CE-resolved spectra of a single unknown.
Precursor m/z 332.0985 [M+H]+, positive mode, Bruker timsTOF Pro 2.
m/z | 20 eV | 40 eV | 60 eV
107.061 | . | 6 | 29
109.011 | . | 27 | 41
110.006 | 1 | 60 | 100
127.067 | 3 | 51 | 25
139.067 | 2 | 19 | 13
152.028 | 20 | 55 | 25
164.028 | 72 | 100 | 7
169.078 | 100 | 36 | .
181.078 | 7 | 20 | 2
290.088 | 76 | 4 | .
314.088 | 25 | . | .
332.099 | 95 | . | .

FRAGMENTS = 314.088 C15H13FN5S+; 290.088 C13H13FN5S+; 181.078 C9H10FN2O+; 169.078 C8H10FN2O+; 152.028 C6H6N3S+; 139.067 C7H8FN2+; 127.067 C6H8FN2+; 107.061 C6H7N2+
FORMULA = C15H14FN5OS
SMILES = CC(=O)Nc1ccc(F)c(NCc2nc(-c3cccs3)n[nH]2)c1
